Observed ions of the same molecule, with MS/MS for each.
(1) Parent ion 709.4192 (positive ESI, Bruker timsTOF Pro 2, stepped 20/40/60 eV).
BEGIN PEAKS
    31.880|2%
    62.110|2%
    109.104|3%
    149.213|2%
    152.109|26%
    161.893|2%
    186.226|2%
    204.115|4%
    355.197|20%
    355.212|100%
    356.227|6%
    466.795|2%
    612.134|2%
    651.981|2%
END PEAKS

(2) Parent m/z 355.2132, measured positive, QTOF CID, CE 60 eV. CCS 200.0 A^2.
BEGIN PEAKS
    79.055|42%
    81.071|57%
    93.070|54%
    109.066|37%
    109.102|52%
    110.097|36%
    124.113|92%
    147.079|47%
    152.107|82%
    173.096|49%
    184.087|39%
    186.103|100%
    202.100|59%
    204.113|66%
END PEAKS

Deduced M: 354.2060 from 709.4192 as [2M+H]+, 354.2059 from 355.2132 as [M+H]+.
Q: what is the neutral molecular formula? C20H26N4O2. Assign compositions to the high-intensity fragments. from the [2M+H]+ precursor, 355.212 C20H27N4O2+; 204.115 C11H14N3O+; 152.109 C9H14NO+. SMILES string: O=C(CC1CC2CCC(C1)N2)Nc1ccc2[nH]c(C3CCCO3)nc2c1.
